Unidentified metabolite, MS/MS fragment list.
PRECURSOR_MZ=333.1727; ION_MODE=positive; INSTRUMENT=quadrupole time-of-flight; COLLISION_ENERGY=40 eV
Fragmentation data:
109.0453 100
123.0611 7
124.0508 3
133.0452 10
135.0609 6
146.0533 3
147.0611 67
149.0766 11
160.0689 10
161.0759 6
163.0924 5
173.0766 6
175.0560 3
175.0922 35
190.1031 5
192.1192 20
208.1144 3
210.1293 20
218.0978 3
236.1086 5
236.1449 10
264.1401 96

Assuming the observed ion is [M+H]+, M is 333.1727 - 1.0073 = 332.1654 Da.
Mass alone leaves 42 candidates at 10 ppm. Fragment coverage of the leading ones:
C8H23F2N8O2P +1.4 ppm, 70%
C17H21FN4O2 +1.7 ppm, 98%
C10H18F2N10O +6.4 ppm, 75%
C17H21FN4O2 was retained as the molecular formula: +1.7 ppm, RDBE 9, best fragment agreement.
Major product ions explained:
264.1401 C15H19FNO2+, loss of C2H3N3
236.1449 C14H19FNO+, loss of C3H3N3O
210.1293 C12H17FNO+, loss of C5H5N3O
192.1192 C12H15FN+, loss of C5H7N3O2
175.0922 C12H12F+, loss of C5H10N4O2
149.0766 C10H10F+, loss of C7H12N4O2
147.0611 C10H8F+, loss of C7H14N4O2
133.0452 C9H6F+, loss of C8H16N4O2
109.0453 C7H6F+, loss of C10H16N4O2; fluorobenzyl
Substructures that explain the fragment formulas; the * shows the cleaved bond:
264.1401 *CCC(=O)N1CCC(CO)(Cc2ccc(F)cc2)C1
210.1293 *N1CCC(CO)(Cc2ccc(F)cc2)C1
192.1192 *CC1(Cc2ccc(F)cc2)CCN(*)C1
109.0453 *Cc1ccc(F)cc1
Hence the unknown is O=C(CCn1cncn1)N1CCC(CO)(Cc2ccc(F)cc2)C1, corresponding to C17H21FN4O2.
The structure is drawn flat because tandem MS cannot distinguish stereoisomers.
